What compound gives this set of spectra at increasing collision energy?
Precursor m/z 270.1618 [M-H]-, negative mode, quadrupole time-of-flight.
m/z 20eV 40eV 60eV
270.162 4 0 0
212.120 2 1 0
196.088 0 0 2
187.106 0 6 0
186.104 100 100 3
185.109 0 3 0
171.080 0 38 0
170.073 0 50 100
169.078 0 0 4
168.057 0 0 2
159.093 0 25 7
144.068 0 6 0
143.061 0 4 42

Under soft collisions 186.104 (C11H12N3-) leads; under hard collisions 170.073 (C10H8N3-) leads.
Q: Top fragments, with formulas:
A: 186.104 C11H12N3-, 170.073 C10H8N3-, 159.093 C10H11N2-
Q: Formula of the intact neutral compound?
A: C16H21N3O
Q: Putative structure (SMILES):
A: CC(C)c1ccc2ncnc(NC3CC(C)(O)C3)c2c1
